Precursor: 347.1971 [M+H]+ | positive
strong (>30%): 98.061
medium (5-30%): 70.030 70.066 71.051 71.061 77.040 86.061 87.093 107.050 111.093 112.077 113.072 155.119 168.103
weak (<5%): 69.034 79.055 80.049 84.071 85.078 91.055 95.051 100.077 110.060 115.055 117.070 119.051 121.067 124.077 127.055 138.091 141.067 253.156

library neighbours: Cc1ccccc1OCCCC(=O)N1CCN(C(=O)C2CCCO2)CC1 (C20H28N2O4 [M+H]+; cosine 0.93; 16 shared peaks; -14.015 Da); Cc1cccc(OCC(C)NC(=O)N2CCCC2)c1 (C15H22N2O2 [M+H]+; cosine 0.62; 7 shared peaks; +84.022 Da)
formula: C19H26N2O4
fragments: 111.093 C6H11N2+; 107.050 C7H7O+; 98.061 C5H8NO+; 87.093 C4H11N2+; 71.051 C4H7O+
smiles: O=C(CCCOc1ccccc1)N1CCN(C(=O)C2CCCO2)CC1
instrument: Bruker timsTOF Pro 2
collision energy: 60 eV
ccs: 188.7
